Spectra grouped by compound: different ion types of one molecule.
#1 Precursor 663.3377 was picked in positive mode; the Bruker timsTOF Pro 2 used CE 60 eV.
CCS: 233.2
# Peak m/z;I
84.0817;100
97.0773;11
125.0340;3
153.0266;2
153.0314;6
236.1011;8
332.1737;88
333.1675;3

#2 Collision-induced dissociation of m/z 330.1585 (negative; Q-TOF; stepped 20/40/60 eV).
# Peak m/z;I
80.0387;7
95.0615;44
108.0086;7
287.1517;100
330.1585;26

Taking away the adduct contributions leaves 331.1652 from 663.3377 as [2M+H]+, 331.1658 from 330.1585 as [M-H]-.
Question: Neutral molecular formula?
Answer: C16H21N5O3
Question: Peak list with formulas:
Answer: from the [2M+H]+ precursor, 153.0314 C6H5N2O3+, 97.0773 C5H9N2+, 84.0817 C5H10N+
Question: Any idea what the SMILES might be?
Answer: CCc1nccn1C1CCCN(C(=O)Cn2ccc(=O)[nH]c2=O)C1
